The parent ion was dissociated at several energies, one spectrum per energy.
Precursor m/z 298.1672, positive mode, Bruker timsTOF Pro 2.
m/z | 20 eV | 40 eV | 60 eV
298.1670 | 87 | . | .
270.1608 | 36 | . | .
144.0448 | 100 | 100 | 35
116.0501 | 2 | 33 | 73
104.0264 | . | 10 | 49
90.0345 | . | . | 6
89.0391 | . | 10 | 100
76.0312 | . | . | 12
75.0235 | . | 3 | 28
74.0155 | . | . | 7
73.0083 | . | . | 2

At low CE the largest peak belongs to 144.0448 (C9H6NO+); by high CE, 89.0391 (C7H5+) is largest.
Determine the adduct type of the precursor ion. [M+H]+. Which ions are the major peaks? 144.0448 C9H6NO+; 116.0501 C8H6N+; 89.0391 C7H5+; 76.0312 C6H4+; 75.0235 C6H3+. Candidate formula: C16H19N5O. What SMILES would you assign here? O=C(c1ccc(-n2ccnn2)cc1)N1CCCC2CNCC21.
